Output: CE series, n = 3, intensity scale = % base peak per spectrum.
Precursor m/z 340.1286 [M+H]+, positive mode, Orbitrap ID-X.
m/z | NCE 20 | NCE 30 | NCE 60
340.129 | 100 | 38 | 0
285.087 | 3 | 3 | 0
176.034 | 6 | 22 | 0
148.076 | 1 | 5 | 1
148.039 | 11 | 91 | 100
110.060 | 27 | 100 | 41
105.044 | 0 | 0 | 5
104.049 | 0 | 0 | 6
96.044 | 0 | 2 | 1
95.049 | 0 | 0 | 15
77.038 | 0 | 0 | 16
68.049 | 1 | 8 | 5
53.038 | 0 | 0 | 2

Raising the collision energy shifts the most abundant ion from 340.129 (C18H18N3O4+) to 148.039 (C8H6NO2+).
FRAGMENTS	176.034 C9H6NO3+, 148.039 C8H6NO2+, 110.060 C6H8NO+, 77.038 C6H5+
FORMULA	C18H17N3O4
SMILES	Cc1cc(OC2CN(C(=O)Cn3c(=O)oc4ccccc43)C2)ccn1
